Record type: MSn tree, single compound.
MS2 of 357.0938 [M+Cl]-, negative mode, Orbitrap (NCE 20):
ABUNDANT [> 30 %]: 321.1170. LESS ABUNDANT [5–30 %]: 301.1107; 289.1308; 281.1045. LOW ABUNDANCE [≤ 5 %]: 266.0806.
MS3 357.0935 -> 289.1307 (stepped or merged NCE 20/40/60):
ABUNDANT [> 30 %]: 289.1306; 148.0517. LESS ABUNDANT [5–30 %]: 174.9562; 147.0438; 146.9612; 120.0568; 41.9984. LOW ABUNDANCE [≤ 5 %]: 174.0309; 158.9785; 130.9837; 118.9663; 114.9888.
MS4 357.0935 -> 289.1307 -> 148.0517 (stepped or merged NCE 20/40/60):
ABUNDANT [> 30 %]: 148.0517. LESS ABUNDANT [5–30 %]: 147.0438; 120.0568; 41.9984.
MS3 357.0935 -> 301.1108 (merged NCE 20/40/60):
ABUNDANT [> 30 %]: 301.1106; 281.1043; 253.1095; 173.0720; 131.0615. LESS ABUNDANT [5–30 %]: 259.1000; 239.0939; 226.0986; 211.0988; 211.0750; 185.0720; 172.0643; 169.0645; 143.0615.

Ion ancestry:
C15H16ClF2N4O2- -(ClFH2)-> C15H14FN4O2-
1. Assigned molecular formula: C15H16F2N4O2
2. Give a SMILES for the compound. CC(=O)Nc1cc(C(=O)Nc2cnn(C)c2C(F)F)ccc1C
